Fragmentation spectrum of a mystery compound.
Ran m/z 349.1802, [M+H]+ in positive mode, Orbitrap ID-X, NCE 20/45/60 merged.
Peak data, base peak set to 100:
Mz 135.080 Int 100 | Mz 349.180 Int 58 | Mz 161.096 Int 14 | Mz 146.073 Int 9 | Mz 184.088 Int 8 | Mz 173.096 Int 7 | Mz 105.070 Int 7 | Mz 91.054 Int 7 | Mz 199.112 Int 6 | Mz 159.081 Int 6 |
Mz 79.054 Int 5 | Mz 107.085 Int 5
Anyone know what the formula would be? C23H24O3. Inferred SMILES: Cc1cc(C=C2CCC(=Cc3cc(C)c(O)c(C)c3)C2=O)cc(C)c1O. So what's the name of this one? Pentagamavunon-1.
